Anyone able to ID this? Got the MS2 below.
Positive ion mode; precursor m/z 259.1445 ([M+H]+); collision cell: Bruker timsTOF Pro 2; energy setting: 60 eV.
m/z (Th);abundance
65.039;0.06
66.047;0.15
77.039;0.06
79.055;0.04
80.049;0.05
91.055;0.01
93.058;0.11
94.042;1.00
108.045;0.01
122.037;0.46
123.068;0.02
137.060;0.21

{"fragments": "137.060 C8H9O2+; 122.037 C7H6O2+; 94.042 C6H6O+; 93.058 C6H7N+; 66.047 C5H6+", "diagnostic_ions": "77.039 = phenyl", "formula": "C15H18N2O2", "rdbe": "8", "smiles": "COc1ccc(CN(C)Cc2cccnc2)cc1O"}
